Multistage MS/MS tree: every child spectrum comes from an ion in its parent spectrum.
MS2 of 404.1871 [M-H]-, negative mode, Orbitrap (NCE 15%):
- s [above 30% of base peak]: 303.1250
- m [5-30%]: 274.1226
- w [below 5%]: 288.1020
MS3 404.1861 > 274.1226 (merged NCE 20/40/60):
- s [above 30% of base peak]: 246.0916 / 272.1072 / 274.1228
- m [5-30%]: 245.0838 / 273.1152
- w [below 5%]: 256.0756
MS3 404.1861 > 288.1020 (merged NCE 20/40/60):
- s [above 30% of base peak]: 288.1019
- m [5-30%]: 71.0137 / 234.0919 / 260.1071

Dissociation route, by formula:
C25H26NO4- -(C6H10O3)-> C19H16NO-
C25H26NO4- -(C6H12O2)-> C19H14NO2-
FORMULA: C25H27NO4
SMILES: Cc1nc2ccccc2c(-c2ccc3c(c2)CCCO3)c1C(OC(C)(C)C)C(=O)O
